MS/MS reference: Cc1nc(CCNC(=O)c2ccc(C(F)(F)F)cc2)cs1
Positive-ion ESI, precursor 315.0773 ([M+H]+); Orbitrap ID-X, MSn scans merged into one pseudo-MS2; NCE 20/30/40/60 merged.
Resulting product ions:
44.9793 : 49, 75.0228 : 2, 85.0102 : 49, 113.0396 : 2, 123.0351 : 2, 126.0368 : 100,
145.0256 : 17, 163.0355 : 2, 173.0202 : 32, 174.0371 : 4, 297.0667 : 2, 315.0774 : 86
